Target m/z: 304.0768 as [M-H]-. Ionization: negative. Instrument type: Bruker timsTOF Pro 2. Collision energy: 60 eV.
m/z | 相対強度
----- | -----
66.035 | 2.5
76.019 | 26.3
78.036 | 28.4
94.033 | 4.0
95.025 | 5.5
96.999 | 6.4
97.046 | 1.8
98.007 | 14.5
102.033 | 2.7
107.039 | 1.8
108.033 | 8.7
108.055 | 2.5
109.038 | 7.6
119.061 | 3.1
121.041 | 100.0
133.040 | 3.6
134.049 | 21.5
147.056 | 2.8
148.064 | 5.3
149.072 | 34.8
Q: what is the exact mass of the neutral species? 305.0834. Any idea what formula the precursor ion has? C14H14N3O3S-. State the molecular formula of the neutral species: C14H15N3O3S. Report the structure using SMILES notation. CCN(CCc1nccs1)C(=O)c1ccc(C(=O)O)cn1.
